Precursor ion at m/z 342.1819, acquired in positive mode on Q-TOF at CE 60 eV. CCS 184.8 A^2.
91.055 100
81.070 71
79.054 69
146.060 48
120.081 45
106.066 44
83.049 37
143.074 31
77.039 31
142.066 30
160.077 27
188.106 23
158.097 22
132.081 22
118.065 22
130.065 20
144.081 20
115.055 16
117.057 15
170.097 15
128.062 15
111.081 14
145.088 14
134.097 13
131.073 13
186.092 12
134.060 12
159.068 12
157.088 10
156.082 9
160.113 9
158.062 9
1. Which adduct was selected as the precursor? [M+H]+
2. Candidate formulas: C19H23N3O3 (+2.0 ppm), C9H21F2N9O3 (+3.2 ppm), C14H29FNO5P (-6.2 ppm), C17H22F3N3O (+9.2 ppm), C24H23NO (-9.8 ppm); 42 CHNOPSFCl formulas within 10 ppm
3. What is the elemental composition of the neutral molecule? C19H23N3O3
4. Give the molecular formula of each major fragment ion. 106.066 C7H8N+; 91.055 C7H7+; 83.049 C5H7O+; 81.070 C6H9+; 79.054 C6H7+
5. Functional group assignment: amide, methoxy, benzene ring, pyrimidine
6. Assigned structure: COCCC1(C(=O)Nc2cccc(Cn3cccnc3=O)c2)CCC1
